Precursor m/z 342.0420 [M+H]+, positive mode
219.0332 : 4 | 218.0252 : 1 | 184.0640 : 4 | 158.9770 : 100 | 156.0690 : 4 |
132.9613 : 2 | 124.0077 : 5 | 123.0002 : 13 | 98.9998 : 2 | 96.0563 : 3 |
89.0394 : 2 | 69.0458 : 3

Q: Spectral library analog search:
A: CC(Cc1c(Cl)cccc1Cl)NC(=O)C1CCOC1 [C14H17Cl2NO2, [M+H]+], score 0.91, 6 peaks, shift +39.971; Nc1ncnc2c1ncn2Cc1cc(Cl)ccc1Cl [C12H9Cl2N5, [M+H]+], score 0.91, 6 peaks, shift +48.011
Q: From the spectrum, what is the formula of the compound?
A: C14H13Cl2N3O3
Q: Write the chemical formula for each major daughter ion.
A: 158.9770 C7H5Cl2+; 124.0077 C7H5Cl+; 123.0002 C7H4Cl+
Q: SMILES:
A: COC(=O)Cn1cc(NC(=O)Cc2cccc(Cl)c2Cl)cn1
Q: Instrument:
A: Bruker timsTOF Pro 2
Q: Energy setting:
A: 60 eV
Q: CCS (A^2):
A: 179.6
